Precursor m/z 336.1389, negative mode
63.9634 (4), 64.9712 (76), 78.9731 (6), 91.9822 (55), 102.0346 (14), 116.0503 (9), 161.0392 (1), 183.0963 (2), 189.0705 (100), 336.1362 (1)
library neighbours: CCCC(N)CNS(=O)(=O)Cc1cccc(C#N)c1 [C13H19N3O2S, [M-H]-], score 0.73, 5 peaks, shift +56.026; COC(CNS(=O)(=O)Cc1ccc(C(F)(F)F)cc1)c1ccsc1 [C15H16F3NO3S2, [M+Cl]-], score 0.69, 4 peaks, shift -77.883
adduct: [M-H]-
candidate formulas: C16H23N3O3S (+0.5 ppm), C15H28ClNO3S (-4.9 ppm), C12H23N3O8 (-6.9 ppm), C15H26Cl2FN3 (-7.7 ppm); 47 CHNOPSFCl formulas within 10 ppm
formula: C16H23N3O3S
fragments: 189.0705 C7H13N2O2S-; 91.9822 CH2NO2S-; 64.9712 HO2S-
smiles: COCCN1CCCC1CNS(=O)(=O)Cc1cccc(C#N)c1
instrument: Bruker timsTOF Pro 2
collision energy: 40 eV
ccs: 181.1
